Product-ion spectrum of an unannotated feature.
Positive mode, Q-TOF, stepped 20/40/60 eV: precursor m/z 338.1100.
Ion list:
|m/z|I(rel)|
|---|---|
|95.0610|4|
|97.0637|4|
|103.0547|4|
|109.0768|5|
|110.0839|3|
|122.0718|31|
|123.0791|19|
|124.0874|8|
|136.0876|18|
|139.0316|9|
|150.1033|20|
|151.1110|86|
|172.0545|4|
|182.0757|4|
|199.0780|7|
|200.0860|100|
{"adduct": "[M+H]+", "formula": "C16H20ClN3OS", "smiles": "CC(c1ccc(Cl)cc1)S(=O)Cc1nnc(C2CCC2)n1C", "name": "3-{[1-(4-chlorophenyl)ethanesulfinyl]methyl}-5-cyclobutyl-4-methyl-4H-1,2,4-triazole"}
